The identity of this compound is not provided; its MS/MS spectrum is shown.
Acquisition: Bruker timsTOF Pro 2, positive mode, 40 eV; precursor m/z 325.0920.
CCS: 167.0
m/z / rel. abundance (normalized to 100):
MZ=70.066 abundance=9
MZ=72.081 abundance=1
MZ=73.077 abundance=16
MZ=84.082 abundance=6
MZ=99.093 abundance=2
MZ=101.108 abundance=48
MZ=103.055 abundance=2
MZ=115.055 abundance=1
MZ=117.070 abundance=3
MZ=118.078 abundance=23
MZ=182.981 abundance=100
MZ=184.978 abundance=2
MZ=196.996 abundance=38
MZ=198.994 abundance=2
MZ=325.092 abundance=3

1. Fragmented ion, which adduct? [M+H]+
2. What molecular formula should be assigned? C15H21BrN2O
3. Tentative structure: Cc1cc(CCC(=O)N(C)C2CCNC2)ccc1Br
